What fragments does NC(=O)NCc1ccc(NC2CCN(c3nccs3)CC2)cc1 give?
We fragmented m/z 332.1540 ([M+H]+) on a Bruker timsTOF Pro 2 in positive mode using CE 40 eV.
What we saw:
86.0068 2
106.0655 3
113.0174 100
139.0330 15
146.0970 2
167.0645 73
272.1223 15
Ion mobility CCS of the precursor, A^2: 168.4
